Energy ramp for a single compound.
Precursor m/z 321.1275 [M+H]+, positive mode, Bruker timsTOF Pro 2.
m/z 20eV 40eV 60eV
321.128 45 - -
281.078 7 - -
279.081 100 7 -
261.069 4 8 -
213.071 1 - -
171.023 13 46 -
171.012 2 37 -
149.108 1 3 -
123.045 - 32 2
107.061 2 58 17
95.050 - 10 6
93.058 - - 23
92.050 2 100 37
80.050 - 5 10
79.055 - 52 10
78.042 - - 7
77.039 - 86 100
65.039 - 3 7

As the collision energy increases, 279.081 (C13H15N2O3S+) gives way to 77.039 (C6H5+) as the dominant ion.
MolecularFormula: C16H20N2O3S
Enter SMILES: S(=O)(=O)(c1ccccc1OC)N(Cc1ccccn1)C(C)C
